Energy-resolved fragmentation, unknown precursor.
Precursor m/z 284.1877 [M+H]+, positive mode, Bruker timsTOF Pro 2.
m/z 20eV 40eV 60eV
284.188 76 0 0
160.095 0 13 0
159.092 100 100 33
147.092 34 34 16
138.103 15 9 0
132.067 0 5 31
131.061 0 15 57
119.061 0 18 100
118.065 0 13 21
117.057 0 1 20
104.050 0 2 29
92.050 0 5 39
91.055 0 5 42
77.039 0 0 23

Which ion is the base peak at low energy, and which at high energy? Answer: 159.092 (C10H11N2+) and 119.061 (C7H7N2+), respectively.
fragments	159.092 C10H11N2+; 147.092 C9H11N2+; 138.103 C7H12N3+; 132.067 C8H8N2+; 131.061 C8H7N2+; 119.061 C7H7N2+; 92.050 C6H6N+; 77.039 C6H5+
formula	C16H21N5
smiles	CCn1c(CNC(C)Cn2cccn2)nc2ccccc21
